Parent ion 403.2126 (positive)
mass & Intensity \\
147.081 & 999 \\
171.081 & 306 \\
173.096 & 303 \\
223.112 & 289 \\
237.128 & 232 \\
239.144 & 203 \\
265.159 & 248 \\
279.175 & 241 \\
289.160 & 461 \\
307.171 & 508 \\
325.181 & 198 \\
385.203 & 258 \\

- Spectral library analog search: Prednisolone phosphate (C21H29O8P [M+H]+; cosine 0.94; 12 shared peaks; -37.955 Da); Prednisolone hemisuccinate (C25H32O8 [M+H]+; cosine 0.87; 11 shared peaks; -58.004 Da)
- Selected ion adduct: [M+H]+
- Which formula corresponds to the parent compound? C23H30O6
- Peak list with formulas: 307.171 C21H23O2+; 289.160 C21H21O+; 173.096 C12H13O+; 171.081 C12H11O+; 147.081 C10H11O+
- Name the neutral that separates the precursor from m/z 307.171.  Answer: C2H8O4
- MS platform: Orbitrap ID-X
- Energy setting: NCE 20%
